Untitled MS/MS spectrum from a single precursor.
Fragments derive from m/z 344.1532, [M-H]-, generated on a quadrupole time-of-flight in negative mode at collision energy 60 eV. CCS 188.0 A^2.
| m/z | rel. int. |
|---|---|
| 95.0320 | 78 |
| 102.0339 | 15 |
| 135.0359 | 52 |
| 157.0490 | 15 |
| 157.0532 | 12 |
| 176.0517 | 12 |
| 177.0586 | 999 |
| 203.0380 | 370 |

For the [M-H]- case the neutral comes to 344.1532 + 1.0073 = 345.1605 Da.
Of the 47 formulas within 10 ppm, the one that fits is C17H20FN5O2 (+1.1 ppm, RDBE 10).
Here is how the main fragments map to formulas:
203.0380 C9H4FN4O-, loss of C8H15NO
177.0586 C8H6FN4-, loss of C9H13NO2
95.0320 C6H4F-, loss of C11H15N5O2
Putative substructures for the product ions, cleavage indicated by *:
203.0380 *C(=O)Nc1nc(-c2ccccc2F)n[nH]1
177.0586 *Nc1nc(-c2ccccc2F)n[nH]1
95.0320 *c1ccccc1F
Candidate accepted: CC(C)C(C(=O)Nc1nc(-c2ccccc2F)n[nH]1)N1CCCC1=O, C17H20FN5O2.
